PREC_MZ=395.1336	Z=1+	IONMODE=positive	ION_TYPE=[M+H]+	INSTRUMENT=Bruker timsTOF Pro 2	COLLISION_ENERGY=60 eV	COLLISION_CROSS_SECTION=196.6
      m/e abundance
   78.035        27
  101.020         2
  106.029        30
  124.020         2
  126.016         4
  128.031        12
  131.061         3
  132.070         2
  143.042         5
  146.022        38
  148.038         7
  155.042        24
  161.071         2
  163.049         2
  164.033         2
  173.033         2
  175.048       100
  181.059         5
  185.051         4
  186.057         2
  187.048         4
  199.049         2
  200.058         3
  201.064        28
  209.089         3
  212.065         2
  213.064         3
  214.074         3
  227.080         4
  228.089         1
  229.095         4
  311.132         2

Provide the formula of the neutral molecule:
C18H17F3N4O3
Key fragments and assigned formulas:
201.064 C9H8F3N2+; 175.048 C7H6F3N2+; 148.038 C6H5F3N+; 146.022 C6H3F3N+; 128.031 C6H4F2N+
Rings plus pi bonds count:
11
Output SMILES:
O=C(NC1CCN(c2ccc(C(F)(F)F)cn2)CC1)c1ccc(C(=O)O)nc1
